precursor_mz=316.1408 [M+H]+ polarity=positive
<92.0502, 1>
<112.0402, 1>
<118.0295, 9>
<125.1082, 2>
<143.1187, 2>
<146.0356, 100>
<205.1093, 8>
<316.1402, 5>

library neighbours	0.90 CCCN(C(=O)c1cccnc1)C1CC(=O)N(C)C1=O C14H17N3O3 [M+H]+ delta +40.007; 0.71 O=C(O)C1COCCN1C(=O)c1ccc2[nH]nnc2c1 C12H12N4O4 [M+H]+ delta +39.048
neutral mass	315.1331
candidate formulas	C15H17N5O3 (+1.2 ppm), C10H20F3N5OS (-1.7 ppm), C10H17F4N5O2 (+5.3 ppm), C15H20ClF2N3 (+6.8 ppm); 35 CHNOPSFCl formulas within 10 ppm
formula	C15H17N5O3
smiles	CCCN(C(=O)c1ccc2[nH]nnc2c1)C1CC(=O)N(C)C1=O
instrument	Bruker timsTOF Pro 2
collision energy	20 eV
ccs	181.9
